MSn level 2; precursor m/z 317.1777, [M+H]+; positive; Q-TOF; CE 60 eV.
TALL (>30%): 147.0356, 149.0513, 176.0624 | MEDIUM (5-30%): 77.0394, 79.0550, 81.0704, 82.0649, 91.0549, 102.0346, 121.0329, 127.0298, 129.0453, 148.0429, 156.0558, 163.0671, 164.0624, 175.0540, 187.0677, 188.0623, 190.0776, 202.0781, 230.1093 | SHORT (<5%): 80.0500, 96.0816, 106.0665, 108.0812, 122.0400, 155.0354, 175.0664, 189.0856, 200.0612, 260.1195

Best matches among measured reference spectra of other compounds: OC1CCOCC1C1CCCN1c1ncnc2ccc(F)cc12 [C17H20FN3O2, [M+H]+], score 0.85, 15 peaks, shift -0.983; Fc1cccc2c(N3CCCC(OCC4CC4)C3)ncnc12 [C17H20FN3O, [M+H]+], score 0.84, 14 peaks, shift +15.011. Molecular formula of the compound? C17H21FN4O. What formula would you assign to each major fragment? 230.1093 C13H13FN3+; 190.0776 C10H9FN3+; 188.0623 C10H7FN3+; 176.0624 C9H7FN3+; 164.0624 C8H7FN3+; 149.0513 C8H6FN2+; 148.0429 C8H5FN2+; 147.0356 C8H4FN2+. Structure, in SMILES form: NC1CCOC1C1CCN(c2ncnc3c(F)cccc23)CC1.
